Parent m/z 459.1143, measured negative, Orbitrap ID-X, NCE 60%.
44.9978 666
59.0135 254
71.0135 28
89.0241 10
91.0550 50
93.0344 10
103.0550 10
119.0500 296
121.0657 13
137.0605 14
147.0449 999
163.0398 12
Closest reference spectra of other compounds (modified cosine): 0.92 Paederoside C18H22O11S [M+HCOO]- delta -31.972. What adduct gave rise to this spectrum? [M+HCOO]-. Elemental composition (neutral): C18H22O11. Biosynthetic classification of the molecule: Terpenoids; Monoterpenoids. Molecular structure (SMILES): CC(=O)OCC1=CC2OC(=O)C3=COC(OC4OC(CO)C(O)C(O)C4O)C1C32. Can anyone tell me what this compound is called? Asperuloside.
